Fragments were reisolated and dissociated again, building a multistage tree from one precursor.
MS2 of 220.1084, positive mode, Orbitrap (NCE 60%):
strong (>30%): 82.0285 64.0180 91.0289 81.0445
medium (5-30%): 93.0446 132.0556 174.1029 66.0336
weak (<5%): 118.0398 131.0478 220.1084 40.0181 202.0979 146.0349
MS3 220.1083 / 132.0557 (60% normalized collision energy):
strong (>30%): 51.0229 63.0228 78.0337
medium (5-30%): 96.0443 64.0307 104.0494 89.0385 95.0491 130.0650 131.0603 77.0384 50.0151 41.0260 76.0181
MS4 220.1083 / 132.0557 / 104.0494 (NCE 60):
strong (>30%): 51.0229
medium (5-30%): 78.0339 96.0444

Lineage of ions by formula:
C11H14N3O2+, minus C4H8O2 gives C7H6N3+, minus N2 gives C7H6N+
Adduct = [M+H]+
Formula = C11H13N3O2
Smiles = CC(C)Cc1nnc2c(C(=O)O)cccn12
